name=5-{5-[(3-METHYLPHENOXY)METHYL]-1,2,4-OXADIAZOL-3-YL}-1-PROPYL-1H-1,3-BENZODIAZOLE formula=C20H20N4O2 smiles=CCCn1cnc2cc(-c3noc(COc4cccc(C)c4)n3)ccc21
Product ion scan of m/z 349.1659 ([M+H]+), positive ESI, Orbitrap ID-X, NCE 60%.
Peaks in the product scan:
ions <- data.frame(productMz = c(144.055, 160.050, 186.102, 200.069, 202.097, 242.116),
  intensity = c(0.49, 0.03, 1.00, 0.12, 0.11, 0.32))
